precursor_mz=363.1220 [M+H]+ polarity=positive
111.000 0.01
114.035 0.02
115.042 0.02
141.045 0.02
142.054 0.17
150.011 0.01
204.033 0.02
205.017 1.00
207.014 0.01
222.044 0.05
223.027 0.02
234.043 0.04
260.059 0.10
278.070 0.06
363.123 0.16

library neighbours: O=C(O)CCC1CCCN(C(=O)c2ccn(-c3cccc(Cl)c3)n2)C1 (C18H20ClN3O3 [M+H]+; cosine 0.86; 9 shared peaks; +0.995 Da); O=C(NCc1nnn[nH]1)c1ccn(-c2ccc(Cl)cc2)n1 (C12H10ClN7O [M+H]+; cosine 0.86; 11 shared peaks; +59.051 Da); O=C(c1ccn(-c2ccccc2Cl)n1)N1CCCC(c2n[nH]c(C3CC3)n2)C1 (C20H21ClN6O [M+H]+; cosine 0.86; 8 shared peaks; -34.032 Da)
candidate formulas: C17H19ClN4O3 (+0.4 ppm), C16H27O3PS2 (+2.2 ppm), C12H19ClF4N4O2 (+4.0 ppm), C18H22N2O2S2 (+6.8 ppm), C13H14F4N6O2 (+9.1 ppm); 113 CHNOPSFCl formulas within 10 ppm
formula: C17H19ClN4O3
precursor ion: C17H20ClN4O3+
smiles: CC(C)NC(=O)OC1CN(C(=O)c2ccn(-c3ccccc3Cl)n2)C1
instrument: Bruker timsTOF Pro 2
collision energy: stepped 20/40/60 eV
ccs: 191.6
